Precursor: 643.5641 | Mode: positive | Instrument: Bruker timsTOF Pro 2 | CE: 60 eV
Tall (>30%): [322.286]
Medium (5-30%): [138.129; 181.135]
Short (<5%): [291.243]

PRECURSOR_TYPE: [2M+H]+
Exact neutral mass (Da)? 321.2780
So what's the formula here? C19H35N3O
Structure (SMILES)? C12CCCC(CC(NC(=O)NC3CCC(C)(C)CC3C)C1)N2C
